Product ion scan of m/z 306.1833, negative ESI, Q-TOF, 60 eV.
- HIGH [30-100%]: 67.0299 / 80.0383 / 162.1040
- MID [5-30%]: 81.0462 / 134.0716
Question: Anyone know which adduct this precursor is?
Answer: [M-H]-
Question: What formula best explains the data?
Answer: C16H25N3O3
Question: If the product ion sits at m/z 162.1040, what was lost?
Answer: C7H12O3
Question: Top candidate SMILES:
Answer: C1CCCC1n1nccc1CN1CCCC1(COC)C(=O)O
